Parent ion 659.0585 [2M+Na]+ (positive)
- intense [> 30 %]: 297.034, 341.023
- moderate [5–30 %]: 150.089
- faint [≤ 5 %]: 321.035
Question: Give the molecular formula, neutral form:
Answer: C11H14N2O5S2
Question: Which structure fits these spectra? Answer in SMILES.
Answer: CC12COCC1CN(S(=O)(=O)c1csnc1C(=O)O)C2
Question: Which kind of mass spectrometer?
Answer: Bruker timsTOF Pro 2
Question: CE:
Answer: 40 eV
Question: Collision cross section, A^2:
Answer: 235.7
